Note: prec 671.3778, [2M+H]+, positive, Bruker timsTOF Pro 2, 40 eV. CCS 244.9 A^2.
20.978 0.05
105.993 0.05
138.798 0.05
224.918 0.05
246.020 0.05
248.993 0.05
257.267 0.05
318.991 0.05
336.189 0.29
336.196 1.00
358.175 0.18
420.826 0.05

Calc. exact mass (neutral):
335.1845
What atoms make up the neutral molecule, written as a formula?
C17H25N3O4
Molecular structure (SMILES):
COc1ccc(C(=O)N2CCCN(C(=O)OCC(C)C)CC2)cn1
What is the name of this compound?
2-methylpropyl 4-(6-methoxypyridine-3-carbonyl)-1,4-diazepane-1-carboxylate
